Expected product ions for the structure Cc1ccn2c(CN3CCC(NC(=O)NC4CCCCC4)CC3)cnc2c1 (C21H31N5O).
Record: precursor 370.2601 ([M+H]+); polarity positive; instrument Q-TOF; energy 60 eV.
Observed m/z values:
tall (> 30 %):
145.0768
medium (5–30 %):
92.0501; 133.0768
short (≤ 5 %):
70.0662
CCS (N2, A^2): 203.0
